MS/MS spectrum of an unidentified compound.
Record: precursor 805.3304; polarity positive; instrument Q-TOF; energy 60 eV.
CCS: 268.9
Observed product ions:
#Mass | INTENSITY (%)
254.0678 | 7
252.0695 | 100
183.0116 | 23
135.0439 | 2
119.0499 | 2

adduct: [2M+H]+
formula: C21H26N2O4S
name: 2-methyl-N-(2-propoxyphenyl)-5-(pyrrolidine-1-sulfonyl)benzamide
smiles: CCCOc1ccccc1NC(=O)c1cc(S(=O)(=O)N2CCCC2)ccc1C
